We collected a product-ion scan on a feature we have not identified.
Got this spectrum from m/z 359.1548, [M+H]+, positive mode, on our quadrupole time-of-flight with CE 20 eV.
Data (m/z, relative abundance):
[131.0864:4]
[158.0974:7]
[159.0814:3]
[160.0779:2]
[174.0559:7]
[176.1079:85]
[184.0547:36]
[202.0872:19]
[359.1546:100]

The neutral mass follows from [M+H]+ as 359.1548 - 1.0073 = 358.1475 Da.
75 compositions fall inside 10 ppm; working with C18H22N4O2S (+3.3 ppm; RDBE 10).
Going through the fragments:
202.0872 C12H12NO2+, loss of C6H11N3S
184.0547 C7H10N3OS+, loss of C11H13NO
176.1079 C11H14NO+, loss of C7H9N3OS
174.0559 C10H8NO2+, loss of C8H15N3S
159.0814 C11H11O+, loss of C7H12N4OS
158.0974 C11H12N+, loss of C7H11N3O2S
131.0864 C10H11+, loss of C8H12N4O2S
Bond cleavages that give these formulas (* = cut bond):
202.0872 *C(=O)N1CCC2(C1)OCc1ccccc12
184.0547 *C(=O)Nc1nnc(CCCC)s1
176.1079 *N1CCC2(C1)OCc1ccccc12
159.0814 *CCC1(C*)OCc2ccccc21
We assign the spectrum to N-(5-butyl-1,3,4-thiadiazol-2-yl)-3H-spiro[2-benzofuran-1,3'-pyrrolidine]-1'-carboxamide, formula C18H22N4O2S, SMILES CCCCc1nnc(NC(=O)N2CCC3(C2)OCc2ccccc23)s1.
Any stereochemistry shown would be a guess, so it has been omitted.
